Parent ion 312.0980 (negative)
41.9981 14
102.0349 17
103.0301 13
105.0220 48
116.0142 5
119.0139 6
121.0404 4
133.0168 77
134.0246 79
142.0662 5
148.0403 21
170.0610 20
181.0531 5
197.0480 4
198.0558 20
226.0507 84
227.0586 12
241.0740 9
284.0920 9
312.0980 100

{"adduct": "[M-H]-", "formula": "C16H15N3O4", "fragments": "148.0403 C8H6NO2-, 105.0220 C6H3NO-, 102.0349 C7H4N-", "diagnostic_ions": "41.9981 = cyanate", "rdbe": "11", "groups": "ester; amide; methoxy; benzene ring; pyridine", "smiles": "O=C(NN=Cc1ccc(OC(C)=O)c(OC)c1)c1ccncc1", "instrument": "Orbitrap ID-X, MSn scans merged into one pseudo-MS2", "collision_energy": "stepped or merged NCE 20/40/45/60"}
